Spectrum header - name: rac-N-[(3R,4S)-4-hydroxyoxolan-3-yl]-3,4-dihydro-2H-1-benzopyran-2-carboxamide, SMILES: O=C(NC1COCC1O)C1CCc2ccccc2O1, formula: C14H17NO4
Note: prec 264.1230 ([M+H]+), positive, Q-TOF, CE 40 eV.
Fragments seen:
69.034 7 C4H5O+
72.045 4 C3H6NO+
77.039 10 C6H5+
79.055 8 C6H7+
86.061 4 C4H8NO+
103.055 9 C8H7+
104.071 2 C4H10NO2+
105.071 100 C8H9+
107.050 7 C7H7O+
115.055 3 C9H7+
133.065 91 C9H9O+
140.071 4 C7H10NO2+
158.082 15 C7H12NO3+
